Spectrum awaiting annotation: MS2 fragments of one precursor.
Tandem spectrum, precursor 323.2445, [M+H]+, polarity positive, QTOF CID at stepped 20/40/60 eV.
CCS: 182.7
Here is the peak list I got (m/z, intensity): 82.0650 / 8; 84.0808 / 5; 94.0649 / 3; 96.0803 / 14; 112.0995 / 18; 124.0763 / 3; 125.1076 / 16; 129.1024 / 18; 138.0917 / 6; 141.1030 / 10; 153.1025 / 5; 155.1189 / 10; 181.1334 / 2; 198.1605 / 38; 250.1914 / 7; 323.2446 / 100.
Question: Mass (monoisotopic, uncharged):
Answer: 322.2369
Question: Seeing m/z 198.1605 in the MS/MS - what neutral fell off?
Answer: C7H11NO
Question: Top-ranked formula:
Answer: C17H30N4O2
Question: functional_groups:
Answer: amide, tertiary amine
Question: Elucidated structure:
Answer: CN(C)C(=O)CN1CCCN(Cc2ncc(C(C)(C)C)o2)CC1
